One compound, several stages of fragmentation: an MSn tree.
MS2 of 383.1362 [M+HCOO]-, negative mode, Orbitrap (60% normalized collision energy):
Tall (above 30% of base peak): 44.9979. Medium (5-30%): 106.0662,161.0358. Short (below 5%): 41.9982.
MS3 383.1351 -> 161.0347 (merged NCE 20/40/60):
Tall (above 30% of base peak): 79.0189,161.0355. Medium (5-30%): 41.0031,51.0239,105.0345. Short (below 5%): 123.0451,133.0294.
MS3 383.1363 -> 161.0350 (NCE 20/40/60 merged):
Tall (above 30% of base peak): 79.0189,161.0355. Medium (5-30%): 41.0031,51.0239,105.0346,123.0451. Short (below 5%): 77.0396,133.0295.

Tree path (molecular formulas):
C19H19N4O5- -(C11H14N2O3)-> C8H5N2O2-
C19H19N4O5- -(C11H14N2O3)-> C8H5N2O2-
1. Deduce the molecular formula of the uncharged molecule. C18H18N4O3
2. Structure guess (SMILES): Cc1cccc(NC(=O)NCCn2nc(-c3ccco3)ccc2=O)c1
